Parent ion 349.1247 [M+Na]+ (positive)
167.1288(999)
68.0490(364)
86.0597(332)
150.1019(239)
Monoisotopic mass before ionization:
326.1354
Candidate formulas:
C15H17F3N4O (+0.1 ppm), C13H14N10O (+0.8 ppm), C18H16F2N4 (+3.6 ppm), C20H22O2S (+4.4 ppm); 27 CHNOPSFCl formulas within 5 ppm
Based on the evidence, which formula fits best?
C15H17F3N4O
Suggested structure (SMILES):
CCC(=O)NCc1cn(C(C)c2ccc(C(F)(F)F)cc2)nn1
Which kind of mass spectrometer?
Orbitrap ID-X
Energy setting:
NCE 30
